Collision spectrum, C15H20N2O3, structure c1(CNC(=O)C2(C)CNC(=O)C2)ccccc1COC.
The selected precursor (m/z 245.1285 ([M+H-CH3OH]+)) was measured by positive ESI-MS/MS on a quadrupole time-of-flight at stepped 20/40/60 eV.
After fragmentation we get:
77.0389 7 C6H5+
91.0548 31 C7H7+
93.0702 3 C7H9+
98.0609 11 C5H8NO+
103.0549 4 C8H7+
105.0705 9 C8H9+
117.0584 12 C8H7N+
118.0657 29 C8H8N+
119.0495 16 C8H7O+
120.0814 8 C8H10N+
128.0498 5 C9H6N+
132.0818 11 C9H10N+
146.0608 53 C9H8NO+
188.1079 10 C12H14NO+
216.1025 100 C13H14NO2+
245.1293 11 C14H17N2O2+
CCS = 151.9
